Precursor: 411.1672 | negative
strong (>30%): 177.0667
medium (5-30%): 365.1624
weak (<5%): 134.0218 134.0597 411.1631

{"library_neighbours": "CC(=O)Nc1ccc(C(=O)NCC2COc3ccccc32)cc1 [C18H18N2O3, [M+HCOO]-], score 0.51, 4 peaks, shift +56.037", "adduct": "[M+HCOO]-", "candidate_formulas": "C20H22N4O3 (-0.5 ppm), C10H23ClF4N8 (+5.4 ppm), C18H29F3S2 (+7.4 ppm), C15H28F2N4S2 (-9.1 ppm); 66 CHNOPSFCl formulas within 10 ppm", "formula": "C20H22N4O3", "fragments": "365.1624 C20H21N4O3-; 177.0667 C9H9N2O2-; 134.0597 C8H8NO-", "rdbe": "12", "smiles": "O=C(NCCN1Cc2ccccc2C1)NCCn1c(=O)oc2ccccc21", "name": "3-[2-(2,3-dihydro-1H-isoindol-2-yl)ethyl]-1-[2-(2-oxo-2,3-dihydro-1,3-benzoxazol-3-yl)ethyl]urea", "instrument": "Bruker timsTOF Pro 2", "collision_energy": "20 eV", "ccs": "196.9"}
